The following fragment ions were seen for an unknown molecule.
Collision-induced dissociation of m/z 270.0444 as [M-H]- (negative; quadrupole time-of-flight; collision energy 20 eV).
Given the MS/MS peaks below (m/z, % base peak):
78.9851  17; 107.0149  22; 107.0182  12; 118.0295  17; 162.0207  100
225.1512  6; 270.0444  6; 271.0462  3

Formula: C11H13NO5S
Smiles: CC(C(=O)Nc1cccc(C(=O)O)c1)S(C)(=O)=O
